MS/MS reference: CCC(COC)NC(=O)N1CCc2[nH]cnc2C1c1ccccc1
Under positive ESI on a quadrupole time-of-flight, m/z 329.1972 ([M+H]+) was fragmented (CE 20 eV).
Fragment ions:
M/Z  norm. int.
104.107  7
147.113  4
171.092  14
183.092  22
200.119  27
226.098  100
329.198  11
